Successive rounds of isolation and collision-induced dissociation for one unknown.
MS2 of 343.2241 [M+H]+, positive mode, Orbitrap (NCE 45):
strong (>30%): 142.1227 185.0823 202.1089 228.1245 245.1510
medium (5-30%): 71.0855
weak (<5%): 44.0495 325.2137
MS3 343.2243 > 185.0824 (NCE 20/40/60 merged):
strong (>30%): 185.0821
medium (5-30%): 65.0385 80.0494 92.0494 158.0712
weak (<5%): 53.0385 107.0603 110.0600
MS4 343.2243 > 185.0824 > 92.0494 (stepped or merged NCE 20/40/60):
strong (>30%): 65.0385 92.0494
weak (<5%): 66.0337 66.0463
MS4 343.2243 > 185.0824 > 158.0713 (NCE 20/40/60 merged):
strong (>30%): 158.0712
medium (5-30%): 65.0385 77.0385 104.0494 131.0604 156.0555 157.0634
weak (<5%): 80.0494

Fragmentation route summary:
C18H27N6O+ -(C8H18N2O)-> C10H9N4+ -(C4H3N3)-> C6H6N+
C18H27N6O+ -(C8H18N2O)-> C10H9N4+ -(CHN)-> C9H8N3+
1. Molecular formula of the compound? C18H26N6O
2. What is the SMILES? CCC(CC)C(=O)NCCNc1ccc(Nc2cccc(C)n2)nn1
